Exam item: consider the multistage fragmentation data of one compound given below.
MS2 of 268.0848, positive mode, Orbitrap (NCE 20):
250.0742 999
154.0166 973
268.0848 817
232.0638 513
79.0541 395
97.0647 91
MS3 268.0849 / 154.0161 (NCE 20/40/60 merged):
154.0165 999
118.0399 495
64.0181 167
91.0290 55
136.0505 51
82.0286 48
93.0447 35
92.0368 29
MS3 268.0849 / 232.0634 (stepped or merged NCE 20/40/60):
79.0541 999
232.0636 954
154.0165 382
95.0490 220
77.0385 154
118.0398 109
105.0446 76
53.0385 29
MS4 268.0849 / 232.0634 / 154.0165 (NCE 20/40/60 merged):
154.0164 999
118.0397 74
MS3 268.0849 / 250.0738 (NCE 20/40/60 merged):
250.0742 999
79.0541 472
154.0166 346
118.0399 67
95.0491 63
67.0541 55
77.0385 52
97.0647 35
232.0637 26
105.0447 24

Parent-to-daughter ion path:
C12H15ClN3O2+, minus C6H10O2 gives C6H5ClN3+
C12H15ClN3O2+, minus H4O2 gives C12H11ClN3+, minus C6H6 gives C6H5ClN3+
C12H15ClN3O2+, minus H2O gives C12H13ClN3O+
Name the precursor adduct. [M+H]+. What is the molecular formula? C12H14ClN3O2. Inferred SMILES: OCC1CC(n2ccc3c(Cl)ncnc32)CC1O.
